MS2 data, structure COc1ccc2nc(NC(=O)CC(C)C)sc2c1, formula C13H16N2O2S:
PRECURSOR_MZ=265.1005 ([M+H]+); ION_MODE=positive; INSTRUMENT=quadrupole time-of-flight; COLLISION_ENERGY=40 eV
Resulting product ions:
138.025; 10 = C6H6N2S+ / 139.023; 3 / 150.026; 3 = C7H6N2S+ / 166.020; 72 = C7H6N2OS+ / 181.043; 100 = C8H9N2OS+
Collision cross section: 160.7
